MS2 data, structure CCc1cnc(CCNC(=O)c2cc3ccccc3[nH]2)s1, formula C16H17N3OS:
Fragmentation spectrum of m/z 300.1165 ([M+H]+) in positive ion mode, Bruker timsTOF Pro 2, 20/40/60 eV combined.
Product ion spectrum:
- Major, 30-100%: 140.0541 144.0455
- Moderate, 5-30%: 89.0392 116.0504 128.0541 157.0805 183.0598 300.1175
